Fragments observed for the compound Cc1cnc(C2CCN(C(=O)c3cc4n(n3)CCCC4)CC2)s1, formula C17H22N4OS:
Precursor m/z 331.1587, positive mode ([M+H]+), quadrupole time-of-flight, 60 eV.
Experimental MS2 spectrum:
strong (>30%): 149.0716
medium (5-30%): 77.0386 79.0181 91.0547
CCS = 180.1
